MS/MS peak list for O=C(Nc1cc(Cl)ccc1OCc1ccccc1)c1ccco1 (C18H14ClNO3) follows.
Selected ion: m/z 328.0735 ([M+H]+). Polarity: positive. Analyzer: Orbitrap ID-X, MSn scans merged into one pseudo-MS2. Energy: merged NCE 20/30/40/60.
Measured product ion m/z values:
HIGH (over 30%): [65.038; 91.054 [C7H7+]]
MID (5 to 30%): [95.013 [C5H3O2+]; 107.013; 163.039]
LOW (up to 5%): [41.039 [C3H5+]; 51.023 [C4H3+]; 55.018; 63.023; 159.080; 182.000 [C8H5ClNO2+]; 328.071]
